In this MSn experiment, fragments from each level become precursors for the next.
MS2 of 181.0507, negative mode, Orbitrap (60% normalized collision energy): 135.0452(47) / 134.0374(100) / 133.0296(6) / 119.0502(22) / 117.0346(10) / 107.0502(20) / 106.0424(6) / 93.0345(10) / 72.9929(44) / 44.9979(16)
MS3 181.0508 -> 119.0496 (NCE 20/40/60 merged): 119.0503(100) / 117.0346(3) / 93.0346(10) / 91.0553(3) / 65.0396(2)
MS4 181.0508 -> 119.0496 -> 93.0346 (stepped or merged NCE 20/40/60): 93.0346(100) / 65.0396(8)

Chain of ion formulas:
C9H9O4- -(CH2O3)-> C8H7O- -(C2H2)-> C6H5O-
- Which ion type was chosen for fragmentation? [M-H]-
- Which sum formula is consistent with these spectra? C9H10O4
- SMILES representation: O=C(O)C(O)Cc1ccc(O)cc1
- Putative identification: (+-)-3-(4-Hydroxyphenyl)lactic acid
